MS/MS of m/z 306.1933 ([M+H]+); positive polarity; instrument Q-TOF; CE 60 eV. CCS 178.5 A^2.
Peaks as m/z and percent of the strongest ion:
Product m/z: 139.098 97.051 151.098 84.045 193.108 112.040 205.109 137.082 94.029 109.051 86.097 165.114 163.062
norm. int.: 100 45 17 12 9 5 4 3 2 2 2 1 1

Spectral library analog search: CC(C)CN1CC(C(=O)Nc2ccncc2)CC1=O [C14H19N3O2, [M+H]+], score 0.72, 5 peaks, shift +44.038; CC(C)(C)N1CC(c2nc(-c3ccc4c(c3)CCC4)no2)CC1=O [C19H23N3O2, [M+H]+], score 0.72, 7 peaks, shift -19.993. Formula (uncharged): C15H23N5O2. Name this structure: 4-{6-methyl-4H,5H,6H,7H-[1,2,4]triazolo[1,5-a]pyrimidine-4-carbonyl}-1-(2-methylpropyl)pyrrolidin-2-one. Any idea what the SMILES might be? CC(C)CN1CC(C(=O)N2CC(C)Cn3ncnc32)CC1=O.
